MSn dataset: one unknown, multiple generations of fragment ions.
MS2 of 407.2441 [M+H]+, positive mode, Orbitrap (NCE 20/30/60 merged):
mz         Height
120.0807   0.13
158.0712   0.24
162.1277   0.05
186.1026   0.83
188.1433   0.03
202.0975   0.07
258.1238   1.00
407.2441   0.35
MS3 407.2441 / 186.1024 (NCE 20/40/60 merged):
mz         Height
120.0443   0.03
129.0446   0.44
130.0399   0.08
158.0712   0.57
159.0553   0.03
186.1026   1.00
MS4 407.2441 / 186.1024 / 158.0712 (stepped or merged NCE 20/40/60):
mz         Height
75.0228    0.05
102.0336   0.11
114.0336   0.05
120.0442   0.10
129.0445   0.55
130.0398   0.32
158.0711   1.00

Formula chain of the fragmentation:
C24H31N4O2+, minus C13H19NO2 gives C11H12N3+, minus C2H4 gives C9H8N3+
formula	C24H30N4O2
smiles	N(CCCC)(CCCNc1nc(C(=O)OCC)nc2ccccc12)c1ccccc1
